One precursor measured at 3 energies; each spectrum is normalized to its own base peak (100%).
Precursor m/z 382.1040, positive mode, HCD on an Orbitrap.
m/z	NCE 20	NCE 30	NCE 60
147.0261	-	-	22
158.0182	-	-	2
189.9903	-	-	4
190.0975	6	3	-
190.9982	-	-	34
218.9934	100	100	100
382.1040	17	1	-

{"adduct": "[M+H]+", "fragments": "218.9934 C11H7OS2+, 190.9982 C10H7S2+", "formula": "C20H19N3OS2", "smiles": "O=C(c1cc2c(s1)-c1ccsc1CC2)N1CCN(c2ccccn2)CC1"}
